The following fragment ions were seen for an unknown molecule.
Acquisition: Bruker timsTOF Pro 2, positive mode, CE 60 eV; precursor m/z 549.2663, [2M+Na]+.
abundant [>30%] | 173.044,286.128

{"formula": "C12H17N5O2", "smiles": "N1CCCC(C)(C(=O)Nc2nncn2C2CC2)C1=O"}
